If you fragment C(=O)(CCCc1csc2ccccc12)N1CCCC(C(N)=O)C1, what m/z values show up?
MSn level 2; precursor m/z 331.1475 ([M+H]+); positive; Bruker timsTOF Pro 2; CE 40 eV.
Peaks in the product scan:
• 203.0534/100 "C12H11OS+"
• 147.0270/80 "C9H7S+"
• 112.0765/80 "C6H10NO+"
• 84.0812/64 "C5H10N+"
• 175.0579/57 "C11H11S+"
• 185.0426/45 "C12H9S+"
• 129.1028/38 "C6H13N2O+"
• 161.0430/15 "C10H9S+"
• 100.0763/9 "C5H10NO+"
• 142.0782/7
• 184.0347/6 "C12H8S+"
• 134.0185/5 "C8H6S+"
CCS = 171.2
